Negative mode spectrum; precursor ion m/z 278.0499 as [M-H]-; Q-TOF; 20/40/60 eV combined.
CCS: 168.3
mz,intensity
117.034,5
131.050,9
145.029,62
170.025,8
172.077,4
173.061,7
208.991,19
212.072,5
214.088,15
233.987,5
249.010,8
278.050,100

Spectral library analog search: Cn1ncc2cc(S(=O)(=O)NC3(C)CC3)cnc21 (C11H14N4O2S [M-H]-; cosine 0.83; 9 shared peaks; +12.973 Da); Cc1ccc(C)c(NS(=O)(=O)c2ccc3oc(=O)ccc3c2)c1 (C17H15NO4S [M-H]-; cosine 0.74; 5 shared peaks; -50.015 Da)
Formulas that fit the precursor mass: C12H11FN3O2P (-0.4 ppm), C13H13NO4S (+2.3 ppm), C6H8ClF2N9 (+4.5 ppm), C8H14ClN5O2S (+5.4 ppm), C8H13F4NO3S (+7.0 ppm); 33 CHNOPSFCl formulas within 10 ppm
Molecular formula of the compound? C13H13NO4S
What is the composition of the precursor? C13H12NO4S-
Degrees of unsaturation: 8
Report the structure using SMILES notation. CC1(NS(=O)(=O)c2ccc3oc(=O)ccc3c2)CC1
